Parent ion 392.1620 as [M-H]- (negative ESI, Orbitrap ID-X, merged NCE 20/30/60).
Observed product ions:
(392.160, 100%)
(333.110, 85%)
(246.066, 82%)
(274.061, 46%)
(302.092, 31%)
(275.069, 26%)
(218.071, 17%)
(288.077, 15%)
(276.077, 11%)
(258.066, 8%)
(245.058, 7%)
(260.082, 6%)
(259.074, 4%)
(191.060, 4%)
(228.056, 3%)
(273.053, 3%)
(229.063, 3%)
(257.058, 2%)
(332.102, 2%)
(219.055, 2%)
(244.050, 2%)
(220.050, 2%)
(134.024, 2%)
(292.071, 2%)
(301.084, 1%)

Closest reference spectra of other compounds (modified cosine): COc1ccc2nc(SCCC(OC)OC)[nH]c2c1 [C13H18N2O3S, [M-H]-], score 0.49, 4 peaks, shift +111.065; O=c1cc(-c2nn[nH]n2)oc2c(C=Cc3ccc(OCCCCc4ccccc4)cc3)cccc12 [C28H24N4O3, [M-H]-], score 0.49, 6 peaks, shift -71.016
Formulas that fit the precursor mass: C11H28FN5O7S (-0.2 ppm), C15H29ClN5O3P (-1.0 ppm), C22H23N3O4 (+1.1 ppm), C12H21F6N7O (-4.8 ppm); 50 CHNOPSFCl formulas within 5 ppm
Give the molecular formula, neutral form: C22H23N3O4
Molecule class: Diazanaphthalenes / Benzodiazines
What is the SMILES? C#Cc1cccc(Nc2ncnc3cc(OCCOC)c(OCCOC)cc23)c1
Molecule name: Erlotinib
